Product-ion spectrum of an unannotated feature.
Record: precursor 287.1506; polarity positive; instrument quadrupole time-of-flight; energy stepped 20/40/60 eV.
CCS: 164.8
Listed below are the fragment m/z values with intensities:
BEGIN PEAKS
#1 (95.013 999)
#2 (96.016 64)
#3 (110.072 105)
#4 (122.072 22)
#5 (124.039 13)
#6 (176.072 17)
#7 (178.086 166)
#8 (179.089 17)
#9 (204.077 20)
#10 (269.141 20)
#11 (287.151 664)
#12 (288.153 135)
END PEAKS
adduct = [M+H]+
neutral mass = 286.1430
precursor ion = C15H19N4O2+
fragments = 178.086 C10H12NO2+; 110.072 C5H8N3+; 95.013 C5H3O2+
formula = C15H18N4O2
rdbe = 9
groups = amide; aniline nitrogen; piperidine; furan
smiles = Cc1ccc(NC2CCN(C(=O)c3ccoc3)CC2)nn1
name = N-[1-(furan-3-carbonyl)piperidin-4-yl]-6-methylpyridazin-3-amine
